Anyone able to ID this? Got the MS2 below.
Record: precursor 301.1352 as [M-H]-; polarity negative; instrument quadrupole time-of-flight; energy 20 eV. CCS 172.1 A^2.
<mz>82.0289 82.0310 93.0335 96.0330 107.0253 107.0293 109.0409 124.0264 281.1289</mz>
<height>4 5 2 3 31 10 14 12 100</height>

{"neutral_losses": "FH (hydrogen fluoride) to 281.1289", "formula": "C17H19FN2O2", "smiles": "O=C(Cc1ccon1)NC(c1ccccc1F)C1CCCC1"}
